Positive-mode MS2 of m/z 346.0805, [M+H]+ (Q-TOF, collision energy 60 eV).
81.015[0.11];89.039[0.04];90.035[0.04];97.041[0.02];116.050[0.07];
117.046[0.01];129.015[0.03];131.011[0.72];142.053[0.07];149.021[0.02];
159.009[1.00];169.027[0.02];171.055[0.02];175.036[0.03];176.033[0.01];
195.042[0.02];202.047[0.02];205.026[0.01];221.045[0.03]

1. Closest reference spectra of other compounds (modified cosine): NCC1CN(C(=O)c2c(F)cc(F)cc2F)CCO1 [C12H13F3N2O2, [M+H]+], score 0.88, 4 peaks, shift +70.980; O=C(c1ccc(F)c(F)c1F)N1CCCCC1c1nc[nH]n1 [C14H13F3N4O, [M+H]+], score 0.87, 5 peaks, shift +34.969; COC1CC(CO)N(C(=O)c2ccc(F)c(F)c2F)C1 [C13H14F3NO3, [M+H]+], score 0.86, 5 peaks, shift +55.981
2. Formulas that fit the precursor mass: C17H10F3N3O2 (+2.1 ppm), C20H9F2N3O (+5.4 ppm), C10H7F4N9O (+6.5 ppm), C9H20N3O7PS (-7.9 ppm); 98 CHNOPSFCl formulas within 10 ppm
3. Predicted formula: C17H10F3N3O2
4. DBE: 13
5. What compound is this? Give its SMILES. O=C(Nc1cccc(Oc2cccnn2)c1)c1cc(F)c(F)c(F)c1
